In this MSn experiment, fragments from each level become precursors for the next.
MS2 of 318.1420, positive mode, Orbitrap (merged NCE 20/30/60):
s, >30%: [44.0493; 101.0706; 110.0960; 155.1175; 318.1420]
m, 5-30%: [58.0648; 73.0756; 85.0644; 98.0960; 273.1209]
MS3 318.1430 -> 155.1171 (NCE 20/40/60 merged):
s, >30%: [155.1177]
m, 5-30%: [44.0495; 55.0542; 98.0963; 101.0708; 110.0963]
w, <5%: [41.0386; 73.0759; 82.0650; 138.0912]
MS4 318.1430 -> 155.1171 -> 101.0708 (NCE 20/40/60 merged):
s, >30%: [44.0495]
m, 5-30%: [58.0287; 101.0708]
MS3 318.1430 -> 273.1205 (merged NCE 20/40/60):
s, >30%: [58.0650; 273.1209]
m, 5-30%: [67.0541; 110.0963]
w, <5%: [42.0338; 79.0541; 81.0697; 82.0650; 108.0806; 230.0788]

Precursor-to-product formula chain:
C14H19F3N3O2+ -(C6H4F3NO)-> C8H15N2O+ -(C4H6)-> C4H9N2O+
C14H19F3N3O2+ -(CH3NO)-> C13H16F3N2O+
{"adduct": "[M+H]+", "formula": "C14H18F3N3O2", "smiles": "c1cnc(OCC2CCCN(CC(N)=O)C2)c(C(F)(F)F)c1"}
